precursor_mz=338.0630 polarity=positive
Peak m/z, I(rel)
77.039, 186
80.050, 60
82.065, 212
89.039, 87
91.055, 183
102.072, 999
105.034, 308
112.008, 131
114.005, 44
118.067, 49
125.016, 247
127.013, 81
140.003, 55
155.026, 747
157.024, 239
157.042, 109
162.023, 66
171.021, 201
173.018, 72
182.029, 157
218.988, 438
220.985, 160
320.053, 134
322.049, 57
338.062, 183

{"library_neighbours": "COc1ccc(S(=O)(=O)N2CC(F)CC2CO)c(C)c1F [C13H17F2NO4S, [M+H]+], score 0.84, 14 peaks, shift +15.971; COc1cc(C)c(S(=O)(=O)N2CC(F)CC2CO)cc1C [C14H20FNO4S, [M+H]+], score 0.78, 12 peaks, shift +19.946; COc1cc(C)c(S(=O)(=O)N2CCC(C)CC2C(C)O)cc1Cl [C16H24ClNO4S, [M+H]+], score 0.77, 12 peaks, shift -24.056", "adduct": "[M+H]+", "formula": "C13H17ClFNO4S", "fragments": "155.026 C8H8ClO+; 125.016 C7H6Cl+; 105.034 C7H5O+; 102.072 C5H9FN+; 82.065 C5H8N+", "smiles": "COc1cc(C)c(S(=O)(=O)N2CC(F)CC2CO)cc1Cl", "instrument": "Bruker timsTOF Pro 2", "collision_energy": "stepped 20/40/60 eV", "ccs": "169.0"}
